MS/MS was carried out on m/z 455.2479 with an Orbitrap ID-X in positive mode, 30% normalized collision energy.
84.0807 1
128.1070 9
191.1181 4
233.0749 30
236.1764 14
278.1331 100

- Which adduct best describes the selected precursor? [M+H]+
- Give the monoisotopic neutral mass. 454.2402
- Formulas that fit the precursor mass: C25H31F5N2 (-0.3 ppm), C25H34N4O2S (+0.8 ppm), C12H30F4N10O4 (+4.1 ppm), C22H40F2O3S2 (+4.2 ppm); 61 CHNOPSFCl formulas within 5 ppm
- What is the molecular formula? C25H34N4O2S
- Assign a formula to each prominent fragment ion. 278.1331 C14H20N3OS+, 236.1764 C13H22N3O+, 233.0749 C12H13N2OS+, 191.1181 C11H15N2O+, 128.1070 C7H14NO+
- Functional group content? amide, tertiary amine, aniline nitrogen, benzene ring
- Annotated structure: CN(C)CCCCC(=O)Nc1ccc(NC(=S)NC(=O)c2ccc(C(C)(C)C)cc2)cc1
- Name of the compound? Tenovin-6
